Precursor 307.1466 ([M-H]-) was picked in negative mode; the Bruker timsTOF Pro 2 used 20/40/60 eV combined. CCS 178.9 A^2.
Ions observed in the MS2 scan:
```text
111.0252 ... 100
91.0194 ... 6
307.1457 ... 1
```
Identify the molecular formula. C16H21FN2O3. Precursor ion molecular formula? C16H20FN2O3-. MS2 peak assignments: 111.0252 C6H4FO-, 91.0194 C6H3O-. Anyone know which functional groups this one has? amide; benzene ring; piperidine; aryl fluoride. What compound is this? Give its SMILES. CC(=O)N1CCC(NC(=O)CCOc2ccc(F)cc2)CC1.
